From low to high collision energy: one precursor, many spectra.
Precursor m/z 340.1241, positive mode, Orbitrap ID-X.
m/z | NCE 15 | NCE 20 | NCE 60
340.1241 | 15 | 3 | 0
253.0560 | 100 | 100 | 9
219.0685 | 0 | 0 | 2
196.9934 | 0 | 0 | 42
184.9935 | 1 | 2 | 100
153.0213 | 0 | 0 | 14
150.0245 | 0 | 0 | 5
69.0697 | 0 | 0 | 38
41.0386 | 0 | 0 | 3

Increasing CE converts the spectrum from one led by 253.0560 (C12H14ClN2S+) to one led by 184.9935 (C7H6ClN2S+).
Adduct:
[M+H]+
Best-fit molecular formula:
C16H22ClN3OS
Predicted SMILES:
CC(C)C(=O)NC(=S)Nc1cccc(Cl)c1N1CCCCC1
